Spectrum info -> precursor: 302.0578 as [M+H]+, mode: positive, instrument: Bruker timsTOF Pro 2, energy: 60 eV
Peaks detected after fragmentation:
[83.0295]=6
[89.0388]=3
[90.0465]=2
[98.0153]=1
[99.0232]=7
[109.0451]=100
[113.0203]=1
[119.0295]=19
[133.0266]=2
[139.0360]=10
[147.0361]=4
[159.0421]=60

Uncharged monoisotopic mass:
301.0497
State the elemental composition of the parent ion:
C12H11F3N3OS+
Note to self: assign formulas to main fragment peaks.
159.0421 C8H6F3+; 119.0295 C8H4F+; 109.0451 C7H6F+; 99.0232 C8H3+
Propose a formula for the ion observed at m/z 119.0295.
C8H4F+
Going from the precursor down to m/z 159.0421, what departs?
C4H5N3OS
Elemental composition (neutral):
C12H10F3N3OS
Anyone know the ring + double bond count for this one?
8
Functional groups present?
amide, benzene ring, trifluoromethyl
SMILES:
CN(Cc1cccc(C(F)(F)F)c1)C(=O)c1cnsn1
